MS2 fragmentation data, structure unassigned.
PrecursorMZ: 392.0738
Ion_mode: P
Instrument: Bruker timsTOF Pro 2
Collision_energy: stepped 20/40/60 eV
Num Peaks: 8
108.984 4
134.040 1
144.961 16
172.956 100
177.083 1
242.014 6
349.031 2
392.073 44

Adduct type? [M+H]+
Assigned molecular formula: C19H16Cl2FN3O
Candidate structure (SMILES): N#Cc1c(F)cccc1CN1CCN(C(=O)c2c(Cl)cccc2Cl)CC1
